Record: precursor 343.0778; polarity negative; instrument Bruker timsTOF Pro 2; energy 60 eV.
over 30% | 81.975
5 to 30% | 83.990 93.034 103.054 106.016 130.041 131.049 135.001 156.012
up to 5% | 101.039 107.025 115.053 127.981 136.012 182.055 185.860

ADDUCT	[M-H]-
NEUTRAL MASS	344.0831
FORMULA	C17H16N2O4S
GROUPS	ester, amide, benzene ring, thiazole
SMILES	CCOC(=O)c1csc(CNC(=O)C2=Cc3ccccc3OC2)n1
